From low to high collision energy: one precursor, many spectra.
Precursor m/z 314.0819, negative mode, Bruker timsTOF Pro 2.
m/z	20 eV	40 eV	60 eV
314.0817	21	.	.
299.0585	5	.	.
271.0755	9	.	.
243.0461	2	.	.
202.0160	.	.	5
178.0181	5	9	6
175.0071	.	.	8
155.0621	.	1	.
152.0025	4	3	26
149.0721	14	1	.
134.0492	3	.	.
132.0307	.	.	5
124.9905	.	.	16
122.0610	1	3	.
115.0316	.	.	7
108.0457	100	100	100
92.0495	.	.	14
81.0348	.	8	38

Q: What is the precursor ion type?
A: [M-H-H2O]-
Q: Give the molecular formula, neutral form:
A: C15H16ClN5O2
Q: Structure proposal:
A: n1oc(CC2(O)CCCN(c3ccc(Cl)c(C#N)n3)C2)nc1C
